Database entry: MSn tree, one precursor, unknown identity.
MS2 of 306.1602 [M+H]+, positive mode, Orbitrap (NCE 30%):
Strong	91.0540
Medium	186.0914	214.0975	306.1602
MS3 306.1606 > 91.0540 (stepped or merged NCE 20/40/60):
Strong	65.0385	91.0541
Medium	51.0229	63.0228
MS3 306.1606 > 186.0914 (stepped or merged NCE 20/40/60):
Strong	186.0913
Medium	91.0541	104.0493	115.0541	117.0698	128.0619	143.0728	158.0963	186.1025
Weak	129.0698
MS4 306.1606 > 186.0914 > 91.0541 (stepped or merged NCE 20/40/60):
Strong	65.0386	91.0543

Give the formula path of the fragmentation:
C19H20N3O+ -(C12H13N3O)-> C7H7+
{"formula": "C19H19N3O", "smiles": "c1ccccc1-c1nc(=O)cc(CN(C)Cc2ccccc2)[nH]1"}
